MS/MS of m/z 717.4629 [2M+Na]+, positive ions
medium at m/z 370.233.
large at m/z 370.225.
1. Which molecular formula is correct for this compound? C20H30FN3O
2. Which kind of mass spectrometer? Bruker timsTOF Pro 2
3. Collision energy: 60 eV
4. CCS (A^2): 268.9
